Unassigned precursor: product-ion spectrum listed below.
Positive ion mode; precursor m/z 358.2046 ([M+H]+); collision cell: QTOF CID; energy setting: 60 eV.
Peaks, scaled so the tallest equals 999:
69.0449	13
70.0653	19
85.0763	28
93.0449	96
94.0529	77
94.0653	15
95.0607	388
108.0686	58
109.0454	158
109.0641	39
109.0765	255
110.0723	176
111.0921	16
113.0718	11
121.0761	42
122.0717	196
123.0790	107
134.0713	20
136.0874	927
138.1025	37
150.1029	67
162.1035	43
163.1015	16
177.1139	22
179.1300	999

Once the [M+H]+ adduct is accounted for, M = 358.2046 - 1.0073 = 357.1973 Da.
Of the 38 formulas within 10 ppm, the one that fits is C19H24FN5O (+2.3 ppm, RDBE 10).
MS2 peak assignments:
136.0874 C7H10N3+, loss of C12H15FN2O
122.0717 C6H8N3+, loss of C13H17FN2O
109.0765 C6H9N2+, loss of C13H16FN3O
109.0454 C7H6F+, loss of C12H19N5O; fluorobenzyl
95.0607 C5H7N2+, loss of C14H18FN3O
Fragments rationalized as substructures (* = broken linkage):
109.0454 *Cc1ccccc1F
95.0607 *c1ccnc(C)n1
Candidate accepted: Cc1nccc(N2CCN(C(=O)NC(C)Cc3ccccc3F)CC2)n1, C19H24FN5O.
